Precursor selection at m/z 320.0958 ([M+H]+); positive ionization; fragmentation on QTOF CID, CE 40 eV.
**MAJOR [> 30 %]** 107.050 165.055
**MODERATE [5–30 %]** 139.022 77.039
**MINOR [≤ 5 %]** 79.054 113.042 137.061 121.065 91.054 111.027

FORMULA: C16H17NO4S
SMILES: Cc1scc(C(=O)NCc2cccc(OCC(=O)O)c2)c1C
